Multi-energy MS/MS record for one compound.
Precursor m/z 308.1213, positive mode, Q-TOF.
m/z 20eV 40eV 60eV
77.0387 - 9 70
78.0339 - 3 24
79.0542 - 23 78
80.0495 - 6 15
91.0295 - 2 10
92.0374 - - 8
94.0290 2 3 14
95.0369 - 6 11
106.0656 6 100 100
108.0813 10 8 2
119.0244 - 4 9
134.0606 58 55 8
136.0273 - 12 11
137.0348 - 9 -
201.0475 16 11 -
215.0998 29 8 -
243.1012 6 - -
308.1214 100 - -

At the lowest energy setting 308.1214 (C15H16F2N3O2+) is the base peak; at the highest, 106.0656 (C7H8N+) is.
What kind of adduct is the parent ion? [M+H]+. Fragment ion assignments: 201.0475 C8H7F2N2O2+; 136.0273 C6H4N2O2+; 108.0813 C7H10N+; 106.0656 C7H8N+; 95.0369 C5H5NO+; 94.0290 C5H4NO+; 91.0295 C5H3N2+; 80.0495 C5H6N+. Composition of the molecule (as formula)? C15H15F2N3O2. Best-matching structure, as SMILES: O=C(Nc1cccnc1OCC(F)F)c1cccn1C1CC1.
